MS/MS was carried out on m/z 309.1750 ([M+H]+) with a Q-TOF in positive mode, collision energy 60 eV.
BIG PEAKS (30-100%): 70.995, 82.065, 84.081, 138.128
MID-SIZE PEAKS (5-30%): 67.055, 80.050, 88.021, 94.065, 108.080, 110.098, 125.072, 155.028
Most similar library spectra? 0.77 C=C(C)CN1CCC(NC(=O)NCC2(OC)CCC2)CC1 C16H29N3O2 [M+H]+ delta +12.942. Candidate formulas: C15H24N4OS (+2.1 ppm), C14H29ClN2OS (-3.9 ppm), C19H26ClF (-9.7 ppm); 22 CHNOPSFCl formulas within 10 ppm. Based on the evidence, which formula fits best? C15H24N4OS. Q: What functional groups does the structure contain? tertiary amine; urea; piperidine; thiazole. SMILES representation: C=C(C)CN1CCC(NC(=O)Nc2sc(C)nc2C)CC1.
